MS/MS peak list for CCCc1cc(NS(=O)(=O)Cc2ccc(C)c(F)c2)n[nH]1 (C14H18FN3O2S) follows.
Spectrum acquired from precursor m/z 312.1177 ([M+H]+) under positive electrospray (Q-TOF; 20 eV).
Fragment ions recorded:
# tall
123.061 [C8H8F+] / 172.055 / 248.157
# medium
126.103 [C6H12N3+] / 138.103 / 174.050 / 312.118 [C14H19FN3O2S+]
# short
294.108 [C14H17FN3OS+]
